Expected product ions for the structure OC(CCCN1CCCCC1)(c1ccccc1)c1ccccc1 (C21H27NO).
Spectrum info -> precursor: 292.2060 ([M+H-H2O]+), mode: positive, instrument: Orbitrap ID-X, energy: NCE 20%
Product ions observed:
m/e|Relative intensity %
91.054|10
129.069|28
207.117|5
292.206|100
